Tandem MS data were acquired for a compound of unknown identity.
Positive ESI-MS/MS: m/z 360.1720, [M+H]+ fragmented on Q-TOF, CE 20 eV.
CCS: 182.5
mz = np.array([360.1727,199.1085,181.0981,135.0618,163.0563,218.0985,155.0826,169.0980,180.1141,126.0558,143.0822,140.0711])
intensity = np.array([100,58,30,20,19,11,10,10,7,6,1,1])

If [M+H]+ is correct, the neutral compound is 360.1720 - 1.0073 = 359.1647 Da.
Of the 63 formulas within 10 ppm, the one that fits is C19H22FN3O3 (+0.6 ppm, RDBE 10).
Key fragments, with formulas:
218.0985 C13H13FNO+, loss of C6H10N2O2
163.0563 C10H8FO+, loss of C9H15N3O2
135.0618 C9H8F+, loss of C10H15N3O3
Bond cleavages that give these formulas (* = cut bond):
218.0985 *C1CN(C(=O)C2(c3ccc(F)cc3)CC2)C1
163.0563 *C(=O)C1(c2ccc(F)cc2)CC1
135.0618 *C1(c2ccc(F)cc2)CC1
The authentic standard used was 1-{1-[1-(4-fluorophenyl)cyclopropanecarbonyl]azetidin-3-yl}-N-methyl-5-oxopyrrolidine-3-carboxamide, C19H22FN3O3, SMILES CNC(=O)C1CC(=O)N(C2CN(C(=O)C3(c4ccc(F)cc4)CC3)C2)C1.
